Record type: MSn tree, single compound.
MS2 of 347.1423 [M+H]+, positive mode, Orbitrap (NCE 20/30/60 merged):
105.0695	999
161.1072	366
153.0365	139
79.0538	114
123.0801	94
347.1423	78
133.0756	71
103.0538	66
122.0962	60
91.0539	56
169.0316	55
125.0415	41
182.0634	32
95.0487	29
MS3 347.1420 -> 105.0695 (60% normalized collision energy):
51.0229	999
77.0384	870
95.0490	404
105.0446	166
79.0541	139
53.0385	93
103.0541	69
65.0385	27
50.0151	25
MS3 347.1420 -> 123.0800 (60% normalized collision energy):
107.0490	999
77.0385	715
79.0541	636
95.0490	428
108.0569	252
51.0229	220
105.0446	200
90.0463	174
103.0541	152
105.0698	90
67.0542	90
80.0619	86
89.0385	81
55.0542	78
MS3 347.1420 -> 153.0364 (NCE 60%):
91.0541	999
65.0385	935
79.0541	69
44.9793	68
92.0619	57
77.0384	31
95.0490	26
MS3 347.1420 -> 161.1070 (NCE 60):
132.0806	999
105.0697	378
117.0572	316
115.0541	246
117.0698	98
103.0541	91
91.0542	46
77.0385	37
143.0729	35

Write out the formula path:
C18H23N2O3S+ -(C10H14N2O3S)-> C8H9+
C18H23N2O3S+ -(C10H14N2O2)-> C8H9OS+
C18H23N2O3S+ -(C8H10O3S)-> C10H13N2+
Identify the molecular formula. C18H22N2O3S. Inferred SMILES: c1cc(C)c(S(=O)(=O)NCC(=O)NCCc2ccccc2)cc1C. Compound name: 2-(2,5-dimethylphenylsulfonamido)-N-phenethylacetamide.
